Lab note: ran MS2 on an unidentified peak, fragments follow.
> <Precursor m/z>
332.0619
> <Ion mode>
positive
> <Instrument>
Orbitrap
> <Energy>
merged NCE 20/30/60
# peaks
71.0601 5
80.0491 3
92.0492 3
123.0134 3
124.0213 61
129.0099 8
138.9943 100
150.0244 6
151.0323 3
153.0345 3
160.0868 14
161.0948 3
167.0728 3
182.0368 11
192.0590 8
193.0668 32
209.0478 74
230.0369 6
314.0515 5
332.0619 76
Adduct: [M+H]+
Neutral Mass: 331.0546
Precursor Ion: C16H15ClN3OS+
Fragments: 209.0478 C10H10ClN2O+; 193.0668 C9H11N3S+; 182.0368 C9H9ClNO+; 138.9943 C7H4ClO+; 124.0213 C6H6NS+
Formula: C16H14ClN3OS
Rdbe: 11
Groups: amide, thioether, benzene ring, pyridine, aryl chloride
Smiles: O=C(c1cccc(Cl)c1)N1CCN=C1SCc1cccnc1
